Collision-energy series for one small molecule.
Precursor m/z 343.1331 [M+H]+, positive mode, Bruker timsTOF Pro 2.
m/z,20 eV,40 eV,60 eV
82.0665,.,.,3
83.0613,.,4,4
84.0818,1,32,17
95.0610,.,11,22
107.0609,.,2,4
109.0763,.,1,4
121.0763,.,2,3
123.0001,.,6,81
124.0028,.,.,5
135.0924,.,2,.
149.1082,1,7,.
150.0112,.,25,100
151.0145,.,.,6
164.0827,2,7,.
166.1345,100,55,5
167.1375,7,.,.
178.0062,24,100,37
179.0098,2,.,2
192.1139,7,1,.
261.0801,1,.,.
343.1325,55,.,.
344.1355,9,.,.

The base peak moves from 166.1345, C9H16N3+, at the lowest energy to 150.0112, C8H5ClN+, at the highest.
1. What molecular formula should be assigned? C18H19ClN4O
2. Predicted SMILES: c1ccc2[nH]c(C(=O)N3CCC(c4cnn(C)c4)CC3)c(Cl)c2c1
3. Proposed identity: 3-chloro-2-[4-(1-methyl-1H-pyrazol-4-yl)piperidine-1-carbonyl]-1H-indole
